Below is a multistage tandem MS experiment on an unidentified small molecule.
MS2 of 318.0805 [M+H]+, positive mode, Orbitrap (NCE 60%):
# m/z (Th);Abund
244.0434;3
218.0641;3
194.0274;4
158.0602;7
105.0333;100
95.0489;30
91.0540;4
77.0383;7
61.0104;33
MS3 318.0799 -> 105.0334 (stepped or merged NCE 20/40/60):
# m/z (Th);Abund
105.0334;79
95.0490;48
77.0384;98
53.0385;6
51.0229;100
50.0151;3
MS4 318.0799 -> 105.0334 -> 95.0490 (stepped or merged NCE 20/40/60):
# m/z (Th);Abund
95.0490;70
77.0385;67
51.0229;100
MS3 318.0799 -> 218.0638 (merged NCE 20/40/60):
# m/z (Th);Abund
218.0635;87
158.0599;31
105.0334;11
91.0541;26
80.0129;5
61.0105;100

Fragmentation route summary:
C16H16NO4S+ -(C9H11NO3S)-> C7H5O+
C16H16NO4S+ -(C4H4O3)-> C12H12NOS+
1. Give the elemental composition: C16H15NO4S
2. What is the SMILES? O=C(O)CC1CC(C(=O)c2ccccc2)=C2SCCN2C1=O
3. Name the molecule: (8-benzoyl-5-oxo-2,3,6,7-tetrahydro-5H-[1,3]thiazolo[3,2-a]pyridin-6-yl)acetic acid
